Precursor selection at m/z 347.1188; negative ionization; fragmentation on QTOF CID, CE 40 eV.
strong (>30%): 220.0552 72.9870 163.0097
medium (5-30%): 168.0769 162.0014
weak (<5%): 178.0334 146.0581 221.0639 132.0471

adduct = [M-H]-
formula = C16H20N4O3S
smiles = COc1cccc(Cc2nnc(NC(=O)NCC3CCCO3)s2)c1
